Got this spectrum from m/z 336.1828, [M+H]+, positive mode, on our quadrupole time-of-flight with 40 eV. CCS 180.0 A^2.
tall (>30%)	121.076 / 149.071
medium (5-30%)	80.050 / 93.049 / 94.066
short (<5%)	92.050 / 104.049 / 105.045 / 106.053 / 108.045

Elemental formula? C19H21N5O
What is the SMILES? n1(CC2CC2)c(NC(=O)c2cn(C)nc2C2CC2)nc2ccccc21
